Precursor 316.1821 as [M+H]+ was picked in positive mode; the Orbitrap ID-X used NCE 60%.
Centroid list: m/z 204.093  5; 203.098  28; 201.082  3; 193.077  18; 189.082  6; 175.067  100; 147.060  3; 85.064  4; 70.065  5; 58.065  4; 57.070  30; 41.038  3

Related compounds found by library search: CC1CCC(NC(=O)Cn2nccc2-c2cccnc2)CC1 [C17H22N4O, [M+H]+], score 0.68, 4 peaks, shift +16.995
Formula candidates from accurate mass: C18H22FN3O (+0.4 ppm), C20H26ClN (-1.8 ppm), C10H26FN5O3S (+2.5 ppm), C16H27FNO2P (-4.8 ppm); 10 CHNOPSFCl formulas within 5 ppm
Which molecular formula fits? C18H22FN3O
Is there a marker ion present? 57.070 = butyl cation
Functional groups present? amide; benzene ring; pyrazole; aryl fluoride
Proposed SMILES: c12cc(-c3ccc(F)cc3)nn1CCCN(C(=O)CCCC)C2
Which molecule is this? 1-[2-(4-FLUOROPHENYL)-4H,5H,6H,7H,8H-PYRAZOLO[1,5-A][1,4]DIAZEPIN-5-YL]PENTAN-1-ONE
